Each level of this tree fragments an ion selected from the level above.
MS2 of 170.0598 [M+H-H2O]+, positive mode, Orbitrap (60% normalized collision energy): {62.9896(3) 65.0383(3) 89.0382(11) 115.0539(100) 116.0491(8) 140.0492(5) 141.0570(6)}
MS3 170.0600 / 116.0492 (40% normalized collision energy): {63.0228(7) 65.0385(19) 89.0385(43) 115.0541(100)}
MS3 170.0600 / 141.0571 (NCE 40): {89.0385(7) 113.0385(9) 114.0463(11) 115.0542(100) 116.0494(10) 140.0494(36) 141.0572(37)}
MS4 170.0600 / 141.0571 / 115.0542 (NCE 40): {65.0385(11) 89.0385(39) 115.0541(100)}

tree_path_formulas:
C11H8NO+, minus C3H2O gives C8H6N+
C11H8NO+, minus CHO gives C10H7N+, minus CN gives C9H7+
{"formula": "C11H9NO2", "smiles": "O=C(O)c1cccc2ccc(C)nc12"}
